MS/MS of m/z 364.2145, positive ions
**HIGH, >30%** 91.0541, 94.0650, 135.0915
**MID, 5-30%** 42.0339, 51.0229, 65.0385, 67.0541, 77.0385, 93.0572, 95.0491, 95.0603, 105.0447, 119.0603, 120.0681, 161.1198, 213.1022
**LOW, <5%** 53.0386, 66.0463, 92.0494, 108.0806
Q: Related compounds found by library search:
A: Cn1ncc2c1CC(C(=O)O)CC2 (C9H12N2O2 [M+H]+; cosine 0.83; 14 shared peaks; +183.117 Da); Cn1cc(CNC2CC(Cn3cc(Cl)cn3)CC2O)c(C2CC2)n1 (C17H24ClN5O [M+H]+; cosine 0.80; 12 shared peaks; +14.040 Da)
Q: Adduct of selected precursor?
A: [M+H]+
Q: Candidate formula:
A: C21H25N5O
Q: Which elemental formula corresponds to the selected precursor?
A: C21H26N5O+
Q: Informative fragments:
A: 91.0541 = benzyl/tropylium; 77.0385 = phenyl
Q: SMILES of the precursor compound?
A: CCc1c(C(=O)NC2CCCc3nn(C)cc32)cnn1Cc1ccccc1
Q: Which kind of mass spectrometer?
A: Orbitrap ID-X, MSn scans merged into one pseudo-MS2
Q: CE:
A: NCE 20/30/40/60 merged
